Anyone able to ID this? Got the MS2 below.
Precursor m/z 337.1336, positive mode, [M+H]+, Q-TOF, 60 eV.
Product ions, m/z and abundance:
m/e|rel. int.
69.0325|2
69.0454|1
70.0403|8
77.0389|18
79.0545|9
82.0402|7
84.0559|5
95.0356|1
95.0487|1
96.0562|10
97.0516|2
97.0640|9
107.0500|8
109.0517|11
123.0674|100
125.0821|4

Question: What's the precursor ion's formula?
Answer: C15H21N4O3S+
Question: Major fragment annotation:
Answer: 123.0674 C5H7N4+, 109.0517 C4H5N4+, 107.0500 C7H7O+, 96.0562 C4H6N3+, 82.0402 C3H4N3+, 79.0545 C6H7+, 77.0389 C6H5+, 70.0403 C2H4N3+
Question: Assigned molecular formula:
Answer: C15H20N4O3S
Question: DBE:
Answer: 8
Question: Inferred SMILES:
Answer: C(C)(C)Oc1ccc(S(=O)(=O)N2CCCn3ncnc32)cc1C
